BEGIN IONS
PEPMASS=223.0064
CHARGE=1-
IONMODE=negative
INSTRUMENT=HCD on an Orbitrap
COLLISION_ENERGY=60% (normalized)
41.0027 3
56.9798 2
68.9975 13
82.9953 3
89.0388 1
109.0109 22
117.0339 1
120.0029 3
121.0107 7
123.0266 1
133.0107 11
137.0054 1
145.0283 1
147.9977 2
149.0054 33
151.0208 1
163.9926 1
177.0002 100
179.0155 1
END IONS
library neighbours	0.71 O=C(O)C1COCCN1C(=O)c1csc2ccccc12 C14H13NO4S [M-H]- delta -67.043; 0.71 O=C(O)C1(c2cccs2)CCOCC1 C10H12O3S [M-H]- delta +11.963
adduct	[M-H]-
neutral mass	224.0143
formula	C10H8O4S
smiles	O=C(O)C(O)c1ccc(O)c2ccsc12
